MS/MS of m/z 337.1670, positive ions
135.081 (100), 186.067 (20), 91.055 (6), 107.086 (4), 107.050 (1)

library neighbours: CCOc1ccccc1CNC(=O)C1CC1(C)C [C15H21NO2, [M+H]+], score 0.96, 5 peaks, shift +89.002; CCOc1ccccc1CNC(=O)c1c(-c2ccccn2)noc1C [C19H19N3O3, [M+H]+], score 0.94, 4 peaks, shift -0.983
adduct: [M+H]+
formula: C19H20N4O2
smiles: CCOc1ccccc1CNC(=O)c1ccc(-c2ncn(C)n2)cc1
name: N-[(2-ethoxyphenyl)methyl]-4-(1-methyl-1H-1,2,4-triazol-3-yl)benzamide
instrument: Bruker timsTOF Pro 2
collision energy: 20 eV
ccs: 185.9
